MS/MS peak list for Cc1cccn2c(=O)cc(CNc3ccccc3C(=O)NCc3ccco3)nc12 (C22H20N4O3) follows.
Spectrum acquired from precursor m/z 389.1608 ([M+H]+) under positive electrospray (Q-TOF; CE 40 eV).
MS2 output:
(81.033, 0.055); (92.050, 0.052); (120.045, 0.198); (133.076, 0.065); (145.076, 0.131); (173.072, 0.540); (236.118, 0.146); (246.104, 0.060); (248.119, 0.076); (264.114, 0.213); (274.098, 0.136); (292.109, 1.000)
Ion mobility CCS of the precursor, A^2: 188.8
